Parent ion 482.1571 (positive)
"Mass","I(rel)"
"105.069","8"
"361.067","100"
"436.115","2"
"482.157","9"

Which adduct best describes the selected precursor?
[M+H]+
Neutral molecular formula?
C25H27N3O3S2
Which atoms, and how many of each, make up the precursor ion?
C25H28N3O3S2+
Interpreted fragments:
361.067 C17H17N2O3S2+; 105.069 C8H9+
SMILES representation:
CCOCCCn1c(SCC(=O)NCc2ccc(C)cc2)nc2c(sc3ccccc32)c1=O
Instrument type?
Orbitrap ID-X
CE:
20% (normalized)
